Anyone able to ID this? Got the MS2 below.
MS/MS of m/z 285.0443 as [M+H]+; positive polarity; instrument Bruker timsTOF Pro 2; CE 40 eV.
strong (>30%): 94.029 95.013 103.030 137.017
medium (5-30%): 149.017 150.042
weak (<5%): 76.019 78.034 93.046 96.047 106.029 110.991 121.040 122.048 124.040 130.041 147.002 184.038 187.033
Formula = C13H8N4O2S
Smiles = N#Cc1ccc(SCc2noc(-c3ccco3)n2)nc1
Name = 6-({[5-(furan-2-yl)-1,2,4-oxadiazol-3-yl]methyl}sulfanyl)pyridine-3-carbonitrile
